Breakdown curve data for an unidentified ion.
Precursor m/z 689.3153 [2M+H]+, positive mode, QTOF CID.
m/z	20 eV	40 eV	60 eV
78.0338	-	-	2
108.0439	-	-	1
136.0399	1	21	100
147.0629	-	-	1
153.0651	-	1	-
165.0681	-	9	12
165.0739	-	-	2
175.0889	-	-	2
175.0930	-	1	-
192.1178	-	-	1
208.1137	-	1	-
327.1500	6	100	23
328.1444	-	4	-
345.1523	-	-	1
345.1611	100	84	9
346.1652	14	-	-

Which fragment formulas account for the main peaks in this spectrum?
345.1611 C19H22FN2O3+, 327.1500 C19H20FN2O2+
Suggest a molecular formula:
C19H21FN2O3
Predicted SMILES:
COc1ncccc1C(=O)N1CCC(O)(Cc2cccc(F)c2)CC1
